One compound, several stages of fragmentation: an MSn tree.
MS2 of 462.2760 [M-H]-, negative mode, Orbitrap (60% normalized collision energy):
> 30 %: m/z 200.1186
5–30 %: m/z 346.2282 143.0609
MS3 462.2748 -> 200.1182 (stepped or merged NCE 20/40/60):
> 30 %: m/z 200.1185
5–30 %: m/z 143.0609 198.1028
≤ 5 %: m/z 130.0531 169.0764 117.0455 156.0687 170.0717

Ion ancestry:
C28H36N3O3- -(C16H22O3)-> C12H14N3-
Formula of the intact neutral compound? C28H37N3O3
Superclass/class: Organoheterocyclic compounds / Benzimidazoles
Proposed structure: CCOCCn1c(C2CCN(CCc3ccc(C(C)(C)C(=O)O)cc3)CC2)nc2ccccc21
Chemical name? Bilastine
